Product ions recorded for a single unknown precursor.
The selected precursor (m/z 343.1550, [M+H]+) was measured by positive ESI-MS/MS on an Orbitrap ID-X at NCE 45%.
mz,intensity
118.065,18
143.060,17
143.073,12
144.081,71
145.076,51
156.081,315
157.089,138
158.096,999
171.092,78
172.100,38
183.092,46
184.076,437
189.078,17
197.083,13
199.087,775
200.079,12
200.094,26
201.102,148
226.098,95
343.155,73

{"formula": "C21H18N4O", "smiles": "Cc1ccc2nc(C)c(C(=O)NN=Cc3c[nH]c4ccccc34)cc2c1", "name": "N'-(1H-indol-3-ylmethylene)-2,6-dimethyl-3-quinolinecarbohydrazide"}
